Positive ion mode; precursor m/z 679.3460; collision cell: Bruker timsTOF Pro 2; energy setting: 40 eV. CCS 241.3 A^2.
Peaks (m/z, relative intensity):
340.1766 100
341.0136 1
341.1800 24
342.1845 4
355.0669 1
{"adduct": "[2M+H]+", "neutral_mass": "339.1695", "formula": "C18H21N5O2"}
